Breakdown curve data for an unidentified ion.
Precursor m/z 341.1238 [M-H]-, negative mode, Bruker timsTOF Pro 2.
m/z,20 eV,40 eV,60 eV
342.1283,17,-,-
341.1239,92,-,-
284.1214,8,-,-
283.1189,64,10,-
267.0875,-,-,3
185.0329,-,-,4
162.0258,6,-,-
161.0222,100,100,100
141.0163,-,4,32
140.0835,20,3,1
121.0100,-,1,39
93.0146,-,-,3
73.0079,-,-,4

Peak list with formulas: 283.1189 C15H15N4O2-; 161.0222 C7H4F3O-; 141.0163 C7H3F2O-; 121.0100 C7H2FO-
Which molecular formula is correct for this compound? C15H17F3N4O2
Annotation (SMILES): CC(C)c1nc(NC(=O)COc2ccc(C(F)(F)F)cc2)n(C)n1
Name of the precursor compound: N-[1-methyl-3-(propan-2-yl)-1H-1,2,4-triazol-5-yl]-2-[4-(trifluoromethyl)phenoxy]acetamide
